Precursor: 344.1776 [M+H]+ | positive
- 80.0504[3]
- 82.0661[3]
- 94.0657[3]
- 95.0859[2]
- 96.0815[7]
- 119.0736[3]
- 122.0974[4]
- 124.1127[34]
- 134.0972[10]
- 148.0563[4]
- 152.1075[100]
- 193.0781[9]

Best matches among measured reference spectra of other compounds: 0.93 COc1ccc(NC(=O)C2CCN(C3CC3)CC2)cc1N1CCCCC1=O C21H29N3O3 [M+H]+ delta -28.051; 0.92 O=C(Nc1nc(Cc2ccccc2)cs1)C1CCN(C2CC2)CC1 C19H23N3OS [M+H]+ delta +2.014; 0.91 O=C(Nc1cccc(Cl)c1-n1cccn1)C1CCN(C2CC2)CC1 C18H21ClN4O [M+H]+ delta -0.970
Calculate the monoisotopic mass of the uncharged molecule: 343.1696
Chemical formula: C19H22FN3O2
Propose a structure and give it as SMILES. Cc1c(NC(=O)C2CCN(C3CC3)CC2)noc1-c1ccccc1F
Which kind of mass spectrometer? Bruker timsTOF Pro 2
CE: 40 eV
CCS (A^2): 185.7
